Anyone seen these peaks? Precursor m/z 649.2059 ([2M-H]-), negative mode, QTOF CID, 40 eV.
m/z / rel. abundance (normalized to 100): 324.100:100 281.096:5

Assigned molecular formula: C17H15N3O4. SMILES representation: COC(C(=O)Nc1cccc(-c2noc(=O)[nH]2)c1)c1ccccc1. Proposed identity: 2-methoxy-N-[3-(5-oxo-4,5-dihydro-1,2,4-oxadiazol-3-yl)phenyl]-2-phenylacetamide.
